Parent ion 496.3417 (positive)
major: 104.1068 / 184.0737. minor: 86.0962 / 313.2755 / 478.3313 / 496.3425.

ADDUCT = [M]+
FORMULA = C24H51NO7P+
FRAGMENTS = 184.0737 C5H15NO4P+, 104.1068 C5H14NO+, 86.0962 C5H12N+
GROUPS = ester; alcohol; quaternary ammonium; phosphate; long alkyl chain
NAME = 1-Palmitoyl-sn-glycero-3-phosphocholine
SMILES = CCCCCCCCCCCCCCCC(=O)OCC(O)COP(=O)(O)OCC[N+](C)(C)C
INSTRUMENT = Orbitrap ID-X
COLLISION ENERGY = NCE 30%
